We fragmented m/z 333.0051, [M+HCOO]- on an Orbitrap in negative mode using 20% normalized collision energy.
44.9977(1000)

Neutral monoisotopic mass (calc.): 288.0068
Possible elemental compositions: C11H10Cl2N2O3 (+0.2 ppm), C8H13ClO7S (-0.5 ppm), C18H8S2 (+0.5 ppm), C9H12Cl2F2N2S (+0.9 ppm), C10H9F5S2 (+1.1 ppm); 31 CHNOPSFCl formulas within 5 ppm
What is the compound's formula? C11H10Cl2N2O3
PRECURSOR_FORMULA: C12H11Cl2N2O5-
functional_groups: alcohol, benzene ring, pyrrolidine, aryl chloride
Elucidated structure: c12oc(N3CC(O)C(O)C3)nc1cc(Cl)cc2Cl
